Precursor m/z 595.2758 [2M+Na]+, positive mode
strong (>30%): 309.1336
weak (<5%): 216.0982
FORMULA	C15H18N4O2
PRECURSOR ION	C30H36N8NaO4+
INSTRUMENT	Bruker timsTOF Pro 2
COLLISION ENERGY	40 eV
CCS	242.9
